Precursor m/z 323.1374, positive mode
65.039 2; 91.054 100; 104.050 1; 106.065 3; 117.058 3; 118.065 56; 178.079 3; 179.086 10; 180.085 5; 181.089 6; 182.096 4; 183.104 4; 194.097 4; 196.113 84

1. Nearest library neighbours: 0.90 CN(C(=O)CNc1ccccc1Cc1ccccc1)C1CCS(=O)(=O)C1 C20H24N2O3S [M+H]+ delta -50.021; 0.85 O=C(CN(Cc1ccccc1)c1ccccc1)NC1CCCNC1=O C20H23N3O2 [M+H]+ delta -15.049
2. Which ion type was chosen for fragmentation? [M+H]+
3. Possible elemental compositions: C14H19ClN6O (-2.4 ppm), C17H17F3N2O (+2.6 ppm), C11H22ClF3N2O3 (+9.4 ppm); 46 CHNOPSFCl formulas within 10 ppm
4. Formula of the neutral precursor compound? C17H17F3N2O
5. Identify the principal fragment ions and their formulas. 196.113 C14H14N+, 194.097 C14H12N+, 183.104 C13H13N+, 182.096 C13H12N+, 181.089 C13H11N+, 179.086 C14H11+, 118.065 C8H8N+, 91.054 C7H7+
6. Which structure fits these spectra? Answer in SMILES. O=C(CNc1ccccc1Cc1ccccc1)NCC(F)(F)F
7. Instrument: Bruker timsTOF Pro 2
8. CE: 40 eV
9. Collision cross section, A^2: 171.3
